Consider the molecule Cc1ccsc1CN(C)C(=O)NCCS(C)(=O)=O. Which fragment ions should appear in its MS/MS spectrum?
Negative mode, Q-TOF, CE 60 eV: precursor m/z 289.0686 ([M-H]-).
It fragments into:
mz,intensity,formula
77.9780,100,CH2O2S-
93.0017,93,C2H5O2S-
63.9631,11,O2S-
78.9865,6,CH3O2S-
